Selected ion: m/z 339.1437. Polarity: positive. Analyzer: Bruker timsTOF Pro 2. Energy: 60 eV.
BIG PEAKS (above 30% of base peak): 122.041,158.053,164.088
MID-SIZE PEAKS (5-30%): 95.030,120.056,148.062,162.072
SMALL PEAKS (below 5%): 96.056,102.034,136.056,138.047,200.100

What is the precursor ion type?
[M+H]+
Determine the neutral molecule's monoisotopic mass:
338.1354
Precursor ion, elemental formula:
C16H18F3N4O+
Identify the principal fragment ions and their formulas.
158.053 C6H6F2N3+; 122.041 C7H5FN+; 95.030 C6H4F+
Looking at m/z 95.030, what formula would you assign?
C6H4F+
How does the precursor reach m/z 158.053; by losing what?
C10H12FNO
Q: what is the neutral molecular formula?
C16H17F3N4O
What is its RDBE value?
9
Can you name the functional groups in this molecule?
lactam; aniline nitrogen; benzene ring; pyrazole; aryl fluoride
Top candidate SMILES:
O=C1C(Nc2ccn(CC(F)F)n2)CCCN1c1ccccc1F
